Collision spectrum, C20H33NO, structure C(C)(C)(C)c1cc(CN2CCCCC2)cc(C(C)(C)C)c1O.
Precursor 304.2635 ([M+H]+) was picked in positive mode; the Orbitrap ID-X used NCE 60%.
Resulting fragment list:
pico 69.0695 intens. 3 = C5H9+
pico 81.0695 intens. 3 = C6H9+
pico 86.0960 intens. 17 = C5H12N+
pico 91.0539 intens. 4 = C7H7+
pico 98.0595 intens. 3
pico 105.0696 intens. 2
pico 119.0851 intens. 8 = C9H11+
pico 121.1007 intens. 9 = C9H13+
pico 133.1006 intens. 8 = C10H13+
pico 147.1165 intens. 2 = C11H15+
pico 161.0959 intens. 3 = C11H13O+
pico 161.1322 intens. 7 = C12H17+
pico 170.1085 intens. 2 = C13H14+
pico 175.1479 intens. 5 = C13H19+
pico 187.1115 intens. 3 = C13H15O+
pico 188.1190 intens. 2 = C13H16O+
pico 203.1428 intens. 78 = C14H19O+
pico 219.1743 intens. 100 = C15H23O+
